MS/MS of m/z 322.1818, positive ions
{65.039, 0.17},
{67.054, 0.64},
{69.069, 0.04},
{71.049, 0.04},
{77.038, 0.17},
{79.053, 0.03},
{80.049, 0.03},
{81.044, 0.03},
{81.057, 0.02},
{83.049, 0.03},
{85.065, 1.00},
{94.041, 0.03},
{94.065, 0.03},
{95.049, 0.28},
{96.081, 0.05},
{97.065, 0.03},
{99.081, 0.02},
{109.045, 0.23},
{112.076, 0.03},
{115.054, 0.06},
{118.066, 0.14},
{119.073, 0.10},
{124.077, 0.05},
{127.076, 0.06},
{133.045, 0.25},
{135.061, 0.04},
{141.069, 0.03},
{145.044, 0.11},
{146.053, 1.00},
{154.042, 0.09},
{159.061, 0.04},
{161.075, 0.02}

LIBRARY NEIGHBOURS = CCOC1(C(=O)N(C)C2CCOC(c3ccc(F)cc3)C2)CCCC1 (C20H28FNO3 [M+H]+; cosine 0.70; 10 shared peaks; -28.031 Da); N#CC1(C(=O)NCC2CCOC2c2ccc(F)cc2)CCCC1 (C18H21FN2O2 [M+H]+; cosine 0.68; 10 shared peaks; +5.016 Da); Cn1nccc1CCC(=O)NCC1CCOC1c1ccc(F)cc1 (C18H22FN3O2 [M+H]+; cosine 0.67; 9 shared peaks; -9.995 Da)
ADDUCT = [M+H]+
NEUTRAL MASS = 321.1740
CANDIDATE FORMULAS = C18H24FNO3 (+1.6 ppm), C16H26F3NS (+2.2 ppm), C15H28FNO3S (-8.9 ppm), C13H22F3N5O (-9.7 ppm); 23 CHNOPSFCl formulas within 10 ppm
FORMULA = C18H24FNO3
PRECURSOR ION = C18H25FNO3+
DIAGNOSTIC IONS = 109.045 = fluorobenzyl; 77.038 = phenyl
SMILES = COCCC1(C(=O)NCC2CCOC2c2ccc(F)cc2)CC1
NAME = N-{[(2R,3S)-2-(4-fluorophenyl)oxolan-3-yl]methyl}-1-(2-methoxyethyl)cyclopropane-1-carboxamide
INSTRUMENT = Bruker timsTOF Pro 2
COLLISION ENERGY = 60 eV
CCS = 176.8
